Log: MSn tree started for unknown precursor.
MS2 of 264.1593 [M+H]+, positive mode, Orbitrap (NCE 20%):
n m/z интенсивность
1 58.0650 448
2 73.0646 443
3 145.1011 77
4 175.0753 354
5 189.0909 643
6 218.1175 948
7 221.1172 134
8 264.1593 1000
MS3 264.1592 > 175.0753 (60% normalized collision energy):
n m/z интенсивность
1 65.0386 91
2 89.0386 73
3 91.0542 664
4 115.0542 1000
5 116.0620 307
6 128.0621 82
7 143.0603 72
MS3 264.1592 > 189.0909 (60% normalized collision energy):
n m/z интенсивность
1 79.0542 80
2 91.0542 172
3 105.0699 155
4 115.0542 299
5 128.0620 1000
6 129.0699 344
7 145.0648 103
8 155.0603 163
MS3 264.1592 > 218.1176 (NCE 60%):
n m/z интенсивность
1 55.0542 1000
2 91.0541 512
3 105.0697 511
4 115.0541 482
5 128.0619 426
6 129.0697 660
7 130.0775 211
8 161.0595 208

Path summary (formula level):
C15H22NO3+ -(C4H11NO)-> C11H11O2+
C15H22NO3+ -(C3H9NO)-> C12H13O2+
C15H22NO3+ -(C2H6O)-> C13H16NO2+
FORMULA	C15H21NO3
SMILES	CCOC1CCNC(c2ccc(C(=O)OC)cc2)C1
